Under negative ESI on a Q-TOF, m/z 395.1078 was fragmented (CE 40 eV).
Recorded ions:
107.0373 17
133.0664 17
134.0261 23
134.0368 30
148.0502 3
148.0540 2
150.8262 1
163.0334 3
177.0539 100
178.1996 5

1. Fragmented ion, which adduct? [M-H]-
2. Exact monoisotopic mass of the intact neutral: 396.1144
3. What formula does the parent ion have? C21H19N2O4S-
4. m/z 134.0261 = C7H4NO2-
5. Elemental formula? C21H20N2O4S
6. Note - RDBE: 13
7. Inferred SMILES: COc1ccc2c(c1)OCC(C(=O)Nc1cccc(OCc3cscn3)c1)C2
8. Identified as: 7-methoxy-N-{3-[(1,3-thiazol-4-yl)methoxy]phenyl}-3,4-dihydro-2H-1-benzopyran-3-carboxamide
